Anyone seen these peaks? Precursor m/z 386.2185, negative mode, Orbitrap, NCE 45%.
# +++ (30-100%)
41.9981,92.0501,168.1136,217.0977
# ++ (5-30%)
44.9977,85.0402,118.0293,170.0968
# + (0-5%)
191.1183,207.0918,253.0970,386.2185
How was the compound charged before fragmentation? [M-H]-. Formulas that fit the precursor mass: C20H37NO2S2 (-2.1 ppm), C14H34ClN5O5 (+2.4 ppm), C20H29N5O3 (-3.3 ppm), C11H31FN9O3P (-3.5 ppm), C16H33N7S2 (+4.9 ppm); 24 CHNOPSFCl formulas within 5 ppm. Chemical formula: C20H29N5O3. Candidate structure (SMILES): CC(C)(C)NC(=O)c1cccc(NC(=O)N2CCC(N3CCNC3=O)CC2)c1.
